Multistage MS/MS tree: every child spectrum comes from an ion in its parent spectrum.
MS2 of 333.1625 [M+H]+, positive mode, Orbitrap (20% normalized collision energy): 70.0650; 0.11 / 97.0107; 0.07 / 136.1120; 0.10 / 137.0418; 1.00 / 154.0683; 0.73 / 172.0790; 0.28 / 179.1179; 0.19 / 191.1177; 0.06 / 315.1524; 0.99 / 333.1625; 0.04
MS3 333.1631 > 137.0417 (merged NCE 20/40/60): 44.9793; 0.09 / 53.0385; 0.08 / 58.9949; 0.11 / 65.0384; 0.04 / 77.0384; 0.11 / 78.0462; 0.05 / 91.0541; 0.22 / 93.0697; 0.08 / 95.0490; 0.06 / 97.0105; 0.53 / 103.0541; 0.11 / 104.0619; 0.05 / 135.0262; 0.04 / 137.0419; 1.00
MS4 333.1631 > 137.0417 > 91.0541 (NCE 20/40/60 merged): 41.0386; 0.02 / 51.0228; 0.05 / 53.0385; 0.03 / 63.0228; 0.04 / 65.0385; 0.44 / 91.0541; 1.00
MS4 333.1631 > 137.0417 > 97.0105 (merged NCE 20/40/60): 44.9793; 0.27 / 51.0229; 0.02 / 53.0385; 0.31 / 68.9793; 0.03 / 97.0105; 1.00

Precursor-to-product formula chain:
C18H25N2O2S+ -(C10H16N2O2)-> C8H9S+ -(CH2S)-> C7H7+
C18H25N2O2S+ -(C10H16N2O2)-> C8H9S+ -(C3H4)-> C5H5S+
{"formula": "C18H24N2O2S", "smiles": "CC(O)(CNC(=O)NCCCc1ccccc1)Cc1ccsc1"}
